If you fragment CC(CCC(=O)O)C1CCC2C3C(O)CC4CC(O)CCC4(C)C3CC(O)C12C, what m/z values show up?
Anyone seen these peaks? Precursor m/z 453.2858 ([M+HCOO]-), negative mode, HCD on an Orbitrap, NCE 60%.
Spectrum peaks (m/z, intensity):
mz_array = [69.034,95.050,251.200,289.216,325.252,341.246,343.263,345.279,353.248,363.289,389.268,407.279]
intensity_array = [0.07,0.06,0.07,0.18,0.08,0.05,0.34,0.05,0.04,0.12,0.04,1.00]
label = ["C4H5O-","C6H7O-","C16H27O2-","C19H29O2-","C23H33O-","C23H33O2-","C23H35O2-","C23H37O2-","C24H33O2-","C23H39O3-","C24H37O4-","C24H39O5-"]
